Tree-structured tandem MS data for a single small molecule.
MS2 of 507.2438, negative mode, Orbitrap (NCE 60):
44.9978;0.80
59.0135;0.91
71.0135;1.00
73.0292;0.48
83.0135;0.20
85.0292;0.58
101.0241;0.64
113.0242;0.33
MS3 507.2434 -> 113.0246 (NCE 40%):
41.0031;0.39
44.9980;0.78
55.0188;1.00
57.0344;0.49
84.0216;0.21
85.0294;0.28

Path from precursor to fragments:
C23H39O12- -(C18H34O9)-> C5H5O3-
- In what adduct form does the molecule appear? [M+HCOO]-
- Neutral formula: C22H38O10
- Likely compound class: Carbohydrates and carbohydrate conjugates
- Proposed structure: CC1=CCC(C(C)(C)OC2OC(COC3OC(C)C(O)C(O)C3O)C(O)C(O)C2O)CC1
